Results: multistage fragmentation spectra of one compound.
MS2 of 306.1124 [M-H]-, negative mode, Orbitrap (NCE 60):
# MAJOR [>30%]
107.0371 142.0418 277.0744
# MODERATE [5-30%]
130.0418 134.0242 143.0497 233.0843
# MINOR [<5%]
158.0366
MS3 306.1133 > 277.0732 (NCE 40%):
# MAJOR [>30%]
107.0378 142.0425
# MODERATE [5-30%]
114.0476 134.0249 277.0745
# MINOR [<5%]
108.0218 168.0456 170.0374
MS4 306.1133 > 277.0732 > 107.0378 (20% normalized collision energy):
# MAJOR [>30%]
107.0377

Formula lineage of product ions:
C19H16NO3- -(C2H5)-> C17H11NO3- -(C11H6O2)-> C6H5NO-
1. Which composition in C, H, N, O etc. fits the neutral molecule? C19H17NO3
2. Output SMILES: CCOc1ccc(NC(=O)c2cc3ccccc3cc2O)cc1
